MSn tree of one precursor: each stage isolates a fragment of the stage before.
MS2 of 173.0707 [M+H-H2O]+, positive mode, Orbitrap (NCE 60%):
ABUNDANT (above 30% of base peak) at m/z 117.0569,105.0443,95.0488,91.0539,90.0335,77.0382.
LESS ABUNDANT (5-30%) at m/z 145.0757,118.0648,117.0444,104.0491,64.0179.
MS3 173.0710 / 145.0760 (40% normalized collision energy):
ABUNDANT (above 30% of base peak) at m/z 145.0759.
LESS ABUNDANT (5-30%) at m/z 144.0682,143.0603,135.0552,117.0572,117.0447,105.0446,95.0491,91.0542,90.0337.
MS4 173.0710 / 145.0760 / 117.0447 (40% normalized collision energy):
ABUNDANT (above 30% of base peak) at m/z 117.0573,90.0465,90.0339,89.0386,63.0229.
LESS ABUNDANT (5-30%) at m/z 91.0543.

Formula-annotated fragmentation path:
C10H9N2O+, minus CO gives C9H9N2+, minus C2H4 gives C7H5N2+
{"formula": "C10H10N2O2", "smiles": "Cc1cc(C)n2ccc(C(=O)O)c2n1", "name": "2,4-dimethylpyrrolo[1,2-a]pyrimidine-8-carboxylic acid"}
